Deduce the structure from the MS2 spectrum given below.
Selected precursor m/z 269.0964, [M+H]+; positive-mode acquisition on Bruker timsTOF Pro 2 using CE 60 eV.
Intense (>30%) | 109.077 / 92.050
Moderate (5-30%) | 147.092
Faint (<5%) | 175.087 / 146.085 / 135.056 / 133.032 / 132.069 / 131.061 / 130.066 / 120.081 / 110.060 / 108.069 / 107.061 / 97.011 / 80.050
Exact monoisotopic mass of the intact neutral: 268.0882. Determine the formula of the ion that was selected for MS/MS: C12H17N2O3S+. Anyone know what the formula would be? C12H16N2O3S. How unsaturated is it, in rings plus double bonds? 6. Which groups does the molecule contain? amide; pyridine. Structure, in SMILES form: Cc1ccc(NC(=O)CC2CCS(=O)(=O)C2)nc1. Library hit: 2-(1,1-dioxo-1lambda6-thiolan-3-yl)-N-(5-methylpyridin-2-yl)acetamide.
